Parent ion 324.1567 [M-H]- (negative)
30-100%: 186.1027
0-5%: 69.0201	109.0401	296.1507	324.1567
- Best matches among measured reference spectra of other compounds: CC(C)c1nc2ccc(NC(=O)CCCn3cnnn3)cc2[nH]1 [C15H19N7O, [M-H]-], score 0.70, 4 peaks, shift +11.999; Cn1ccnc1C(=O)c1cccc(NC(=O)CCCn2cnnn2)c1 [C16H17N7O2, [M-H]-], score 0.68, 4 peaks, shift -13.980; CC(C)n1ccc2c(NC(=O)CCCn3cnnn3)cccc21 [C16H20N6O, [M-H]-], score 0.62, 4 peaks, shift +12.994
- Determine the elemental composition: C16H19N7O
- Does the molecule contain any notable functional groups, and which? amide, benzene ring, pyrrolidine, imidazole
- Assigned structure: O=C(CCCn1cnnn1)N1CCCC1c1nc2ccccc2[nH]1
- MS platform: Orbitrap ID-X
- CE: NCE 30%
